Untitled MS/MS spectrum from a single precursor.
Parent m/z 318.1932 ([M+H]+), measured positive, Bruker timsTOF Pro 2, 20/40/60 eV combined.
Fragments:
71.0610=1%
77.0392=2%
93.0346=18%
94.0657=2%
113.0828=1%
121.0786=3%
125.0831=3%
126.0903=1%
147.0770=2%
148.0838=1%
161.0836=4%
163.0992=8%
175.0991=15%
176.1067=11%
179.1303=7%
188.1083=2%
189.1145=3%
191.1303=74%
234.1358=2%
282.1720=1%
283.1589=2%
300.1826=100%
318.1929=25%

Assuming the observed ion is [M+H]+, M is 318.1932 - 1.0073 = 317.1859 Da.
The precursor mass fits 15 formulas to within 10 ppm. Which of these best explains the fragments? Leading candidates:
C13H24FN5O3 -1.2 ppm, 93%
C16H23N5O2 +2.4 ppm, 98%
C14H28N3O3P -2.9 ppm, 95%
best_formula=C16H23N5O2 ppm_error=+2.4 rdbe=8
Breaking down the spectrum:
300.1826 C16H22N5O+, loss of water (H2O)
191.1303 C10H15N4+, loss of C6H9NO2
176.1067 C11H14NO+, loss of C5H10N4O
175.0991 C9H11N4+, loss of C7H13NO2
93.0346 C6H5O+, loss of C10H19N5O
Likely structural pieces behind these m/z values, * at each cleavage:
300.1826 *C1CC(c2nnc(N(C)C)[nH]2)CC1CNC(=O)C#CC1CC1
191.1303 *CC1CC(c2nnc(N(C)C)[nH]2)CC1*
175.0991 *C1CC(c2nnc(N(C)C)[nH]2)CC1*
93.0346 *C(=O)C#CC1CC1
Structure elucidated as CN(C)c1nnc(C2CC(O)C(CNC(=O)C#CC3CC3)C2)[nH]1; its formula is C16H23N5O2.
